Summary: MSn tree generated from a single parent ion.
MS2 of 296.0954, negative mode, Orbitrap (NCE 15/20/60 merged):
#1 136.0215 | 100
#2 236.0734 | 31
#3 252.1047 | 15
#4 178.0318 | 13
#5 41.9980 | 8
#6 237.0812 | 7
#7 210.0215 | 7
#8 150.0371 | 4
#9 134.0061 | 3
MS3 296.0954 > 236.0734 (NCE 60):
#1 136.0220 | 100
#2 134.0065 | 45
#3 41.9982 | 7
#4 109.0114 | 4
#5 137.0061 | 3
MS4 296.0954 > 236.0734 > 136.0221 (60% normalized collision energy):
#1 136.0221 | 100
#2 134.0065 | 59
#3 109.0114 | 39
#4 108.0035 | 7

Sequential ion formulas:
C14H18NO4S- -(C2H4O2)-> C12H14NO2S- -(C5H8O2)-> C7H6NS-
Ion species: [M-H]-
Which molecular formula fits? C14H19NO4S
Deduced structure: CSc1ccc(C(NC(=O)OC(C)(C)C)C(=O)O)cc1
